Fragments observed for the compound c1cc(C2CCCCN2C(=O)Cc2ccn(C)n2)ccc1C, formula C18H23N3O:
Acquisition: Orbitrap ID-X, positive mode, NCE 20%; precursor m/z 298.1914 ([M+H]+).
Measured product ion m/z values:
mz|relative abundance
95.0604|9
105.0699|4
123.0553|28
140.0819|10
152.0818|2
159.1168|19
176.1435|100
280.1812|5
298.1917|66
